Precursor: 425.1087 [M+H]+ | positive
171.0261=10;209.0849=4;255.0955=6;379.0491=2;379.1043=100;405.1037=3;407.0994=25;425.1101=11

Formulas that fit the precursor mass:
C31H17Cl (-1.1 ppm), C11H24ClF2N6O3PS (-2.5 ppm), C20H19ClF2N2O4 (+3.0 ppm), C10H18Cl2F4N10 (-3.5 ppm), C20H20Cl2F2N4 (-4.4 ppm); 134 CHNOPSFCl formulas within 5 ppm
Determine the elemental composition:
C20H19ClF2N2O4
Q: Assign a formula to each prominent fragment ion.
407.0994 C20H18ClF2N2O3+; 379.1043 C19H18ClF2N2O2+; 171.0261 C8H5F2O2+
So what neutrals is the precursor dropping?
H2O (water) to 407.0994
Annotation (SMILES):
O=C(c1ccccc1OC(F)F)N1CCN(C(=O)C(O)c2ccccc2Cl)CC1
Instrument:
Orbitrap ID-X
Collision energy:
15% (normalized)
